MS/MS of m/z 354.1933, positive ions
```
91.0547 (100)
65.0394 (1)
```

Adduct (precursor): [M+H]+
Formulas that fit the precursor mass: C19H23N5O2 (+2.4 ppm), C16H27ClF3N3 (+4.1 ppm), C13H28ClN5O4 (+8.6 ppm); 33 CHNOPSFCl formulas within 10 ppm
What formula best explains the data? C19H23N5O2
Do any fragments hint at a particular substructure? 91.0547 = benzyl/tropylium
What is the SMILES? Cn1cc(OC2CN(Cc3cnn(Cc4ccccc4)c3)CC2O)cn1
Substance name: (3R,4R)-1-[(1-benzyl-1H-pyrazol-4-yl)methyl]-4-[(1-methyl-1H-pyrazol-4-yl)oxy]pyrrolidin-3-ol
Instrument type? Bruker timsTOF Pro 2
CE: 60 eV
Collision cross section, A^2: 191.3
